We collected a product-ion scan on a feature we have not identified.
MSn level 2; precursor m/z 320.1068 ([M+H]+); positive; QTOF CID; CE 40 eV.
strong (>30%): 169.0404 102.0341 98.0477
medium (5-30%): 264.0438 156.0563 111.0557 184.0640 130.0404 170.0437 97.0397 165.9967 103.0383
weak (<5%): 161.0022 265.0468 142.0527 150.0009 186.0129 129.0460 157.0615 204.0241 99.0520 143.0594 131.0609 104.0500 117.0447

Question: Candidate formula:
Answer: C15H17N3O3S
Question: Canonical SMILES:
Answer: Cc1cc(N(CC(C)C)S(=O)(=O)c2cccc(C#N)c2)no1
